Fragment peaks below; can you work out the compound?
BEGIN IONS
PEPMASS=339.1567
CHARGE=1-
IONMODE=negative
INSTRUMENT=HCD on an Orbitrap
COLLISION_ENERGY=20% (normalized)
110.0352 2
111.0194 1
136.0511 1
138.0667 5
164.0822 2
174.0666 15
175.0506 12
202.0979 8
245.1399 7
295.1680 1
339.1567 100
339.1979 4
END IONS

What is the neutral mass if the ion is [M-H]-? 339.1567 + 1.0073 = 340.1640 Da.
My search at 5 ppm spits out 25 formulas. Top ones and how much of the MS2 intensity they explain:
C12H21ClN10 +0.2 ppm, 84%
C14H24ClF3N4 -0.5 ppm, 96%
C12H20F4N6O +1.5 ppm, 96%
C17H20N6O2 -2.3 ppm, 100%
Discriminating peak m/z 295.1680: C17H20N6O2 explains as C16H19N6-; C14H24ClF3N4 has no candidate.
The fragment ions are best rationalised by C17H20N6O2 (delta -2.3 ppm, RDBE 11).
Annotated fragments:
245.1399 C13H17N4O-, loss of C4H2N2O
202.0979 C11H12N3O-, loss of C6H7N3O
174.0666 C9H8N3O-, loss of C8H11N3O
138.0667 C6H8N3O-, loss of C11H11N3O
Bond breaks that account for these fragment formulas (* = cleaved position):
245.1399 *NCCN(CC)C(=O)c1cc(C)cc2cn[nH]c12
202.0979 *N(CC)C(=O)c1cc(C)cc2cn[nH]c12
174.0666 *N(*)C(=O)c1cc(C)cc2cn[nH]c12
138.0667 *CCNC(=O)c1ccn[nH]1
Everything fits Cc1cc(C(=O)N(CC)CCNC(=O)c2ccn[nH]2)c2[nH]ncc2c1, a C17H20N6O2 molecule.
